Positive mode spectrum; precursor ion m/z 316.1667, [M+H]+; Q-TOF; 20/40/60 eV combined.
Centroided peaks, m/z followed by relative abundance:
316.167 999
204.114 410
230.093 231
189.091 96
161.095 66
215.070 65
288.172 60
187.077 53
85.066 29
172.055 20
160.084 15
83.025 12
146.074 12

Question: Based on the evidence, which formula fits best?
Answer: C17H21N3O3
Question: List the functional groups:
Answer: amide; methoxy; benzene ring; pyrazole
Question: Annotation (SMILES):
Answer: COc1cccc(-c2cc(NC(=O)C3OCCC3C)n(C)n2)c1
Question: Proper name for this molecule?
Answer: N-[3-(3-methoxyphenyl)-1-methyl-1H-pyrazol-5-yl]-3-methyloxolane-2-carboxamide
